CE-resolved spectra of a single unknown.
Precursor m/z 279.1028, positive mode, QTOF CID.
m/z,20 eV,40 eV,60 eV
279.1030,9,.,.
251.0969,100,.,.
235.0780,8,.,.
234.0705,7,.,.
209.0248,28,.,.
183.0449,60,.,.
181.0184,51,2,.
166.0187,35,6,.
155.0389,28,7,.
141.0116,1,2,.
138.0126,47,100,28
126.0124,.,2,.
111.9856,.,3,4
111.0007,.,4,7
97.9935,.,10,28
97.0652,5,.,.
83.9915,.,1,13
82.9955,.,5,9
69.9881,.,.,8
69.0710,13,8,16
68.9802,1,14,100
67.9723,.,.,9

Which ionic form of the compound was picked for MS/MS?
[M+H]+
Give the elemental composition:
C11H14N6OS
What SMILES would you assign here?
CC(C(=O)NCc1nc(-c2nn[nH]n2)cs1)C1CC1
